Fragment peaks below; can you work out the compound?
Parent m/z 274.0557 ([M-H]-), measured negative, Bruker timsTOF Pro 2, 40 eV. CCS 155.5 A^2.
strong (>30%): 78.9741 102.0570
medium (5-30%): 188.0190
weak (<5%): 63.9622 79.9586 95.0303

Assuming [M-H]-, subtracting the adduct gives 274.0557 + 1.0073 = 275.0630 Da for the neutral.
Only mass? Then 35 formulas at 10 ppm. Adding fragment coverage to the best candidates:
C11H14FNO4S +0.8 ppm, 100%
C14H13NO3S +5.0 ppm, 99%
C8H14N5O2PS +8.7 ppm, 97%
Evidence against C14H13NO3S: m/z 95.0303 is matched only by C6H4F- from C11H14FNO4S.
C11H14FNO4S is favoured by the fragmentation data (+0.8 ppm; RDBE 5).
Taking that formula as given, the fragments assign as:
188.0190 C7H7FNO2S-, loss of C4H6O2
102.0570 C4H8NO2-, loss of C7H5FO2S
79.9586 O3S-, loss of C11H13FNO
78.9741 HNO2S-, loss of C11H12FO2
63.9622 O2S-, loss of C11H13FNO2
Fragment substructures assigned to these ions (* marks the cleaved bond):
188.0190 *NS(=O)(=O)Cc1ccc(F)cc1
102.0570 *NCCCC(=O)O
78.9741 *NS(*)(=O)=O
The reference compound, C(=O)(O)CCCNS(=O)(=O)Cc1ccc(F)cc1, has the formula C11H14FNO4S.
